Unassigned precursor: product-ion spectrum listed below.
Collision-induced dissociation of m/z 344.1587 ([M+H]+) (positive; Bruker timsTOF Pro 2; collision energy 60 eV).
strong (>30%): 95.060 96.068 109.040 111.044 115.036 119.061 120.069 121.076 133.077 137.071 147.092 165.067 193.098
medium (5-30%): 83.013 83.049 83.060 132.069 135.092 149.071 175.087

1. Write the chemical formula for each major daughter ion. 193.098 C10H13N2O2+; 147.092 C9H11N2+; 137.071 C7H9N2O+; 121.076 C7H9N2+; 120.069 C7H8N2+; 111.044 C6H7O2+; 109.040 C5H5N2O+; 95.060 C5H7N2+
2. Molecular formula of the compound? C16H20F3N3O2
3. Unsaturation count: 7
4. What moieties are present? amide; imidazole; trifluoromethyl
5. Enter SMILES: Cn1ccnc1C1OCCCC1C(=O)N1CC=C(C(F)(F)F)CC1
